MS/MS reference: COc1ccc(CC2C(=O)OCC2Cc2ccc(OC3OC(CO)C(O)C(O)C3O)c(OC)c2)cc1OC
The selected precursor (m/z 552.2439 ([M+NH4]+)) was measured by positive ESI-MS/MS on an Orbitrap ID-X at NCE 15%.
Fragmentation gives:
180.0865:3 355.1539:22 373.1644:100 552.2456:3
